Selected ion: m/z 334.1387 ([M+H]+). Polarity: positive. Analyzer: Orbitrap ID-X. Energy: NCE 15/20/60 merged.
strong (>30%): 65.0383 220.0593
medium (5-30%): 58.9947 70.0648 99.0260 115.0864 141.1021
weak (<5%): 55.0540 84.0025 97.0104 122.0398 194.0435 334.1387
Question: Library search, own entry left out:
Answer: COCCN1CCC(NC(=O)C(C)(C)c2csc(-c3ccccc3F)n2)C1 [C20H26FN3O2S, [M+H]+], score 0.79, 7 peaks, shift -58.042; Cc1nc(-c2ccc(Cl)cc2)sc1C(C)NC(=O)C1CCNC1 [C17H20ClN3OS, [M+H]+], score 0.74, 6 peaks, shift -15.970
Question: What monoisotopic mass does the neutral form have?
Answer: 333.1311
Question: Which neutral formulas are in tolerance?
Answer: C17H20FN3OS (+0.9 ppm), C19H24ClNS (-1.1 ppm), C8H21ClFN7O4 (-4.0 ppm), C20H19N3S (+4.4 ppm), C16H25ClFNOS (-4.6 ppm); 25 CHNOPSFCl formulas within 5 ppm
Question: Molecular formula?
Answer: C17H20FN3OS
Question: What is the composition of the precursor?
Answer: C17H21FN3OS+
Question: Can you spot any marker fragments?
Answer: 70.0648 = pyrrolinium (proline/pyrrolidine immonium)
Question: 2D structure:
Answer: Cc1nc(-c2ccc(F)cc2)sc1C(C)NC(=O)C1CCCN1
